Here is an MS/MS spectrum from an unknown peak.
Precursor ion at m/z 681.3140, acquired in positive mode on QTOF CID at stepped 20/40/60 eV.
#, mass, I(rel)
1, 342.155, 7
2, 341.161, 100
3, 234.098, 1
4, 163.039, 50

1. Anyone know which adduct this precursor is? [2M+H]+
2. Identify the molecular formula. C18H20N4O3
3. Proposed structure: O=C(c1cccc2c1OCCO2)N1CCC(Nc2cccnn2)CC1
4. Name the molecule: N-[1-(2,3-dihydro-1,4-benzodioxine-5-carbonyl)piperidin-4-yl]pyridazin-3-amine
